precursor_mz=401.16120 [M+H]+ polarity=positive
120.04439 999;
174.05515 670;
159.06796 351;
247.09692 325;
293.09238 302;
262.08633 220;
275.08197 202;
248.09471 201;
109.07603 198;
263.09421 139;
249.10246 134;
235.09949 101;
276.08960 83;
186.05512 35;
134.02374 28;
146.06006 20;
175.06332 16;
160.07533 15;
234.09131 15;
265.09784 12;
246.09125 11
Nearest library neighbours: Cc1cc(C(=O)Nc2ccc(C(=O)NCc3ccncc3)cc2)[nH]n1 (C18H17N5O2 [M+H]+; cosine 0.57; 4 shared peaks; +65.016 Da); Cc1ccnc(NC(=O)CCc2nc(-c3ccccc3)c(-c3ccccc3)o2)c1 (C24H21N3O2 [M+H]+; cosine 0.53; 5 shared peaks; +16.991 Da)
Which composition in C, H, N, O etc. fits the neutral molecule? C23H20N4O3
Enter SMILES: Cc1ccc2ccc(C(Nc3cc(C)ccn3)c3ccccc3[N+](=O)[O-])c(O)c2n1
Compound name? BoNT-IN-1
Instrument: Orbitrap ID-X
Collision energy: 20% (normalized)
